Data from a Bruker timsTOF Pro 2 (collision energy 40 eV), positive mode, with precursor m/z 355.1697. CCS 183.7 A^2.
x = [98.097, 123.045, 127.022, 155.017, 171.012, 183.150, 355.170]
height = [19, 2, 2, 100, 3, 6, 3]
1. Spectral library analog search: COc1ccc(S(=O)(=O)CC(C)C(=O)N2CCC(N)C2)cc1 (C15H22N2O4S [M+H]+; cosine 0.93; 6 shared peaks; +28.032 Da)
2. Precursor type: [M+H]+
3. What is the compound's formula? C17H26N2O4S
4. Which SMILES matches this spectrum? COc1ccc(S(=O)(=O)CC(C)C(=O)NCCC2CCNC2)cc1
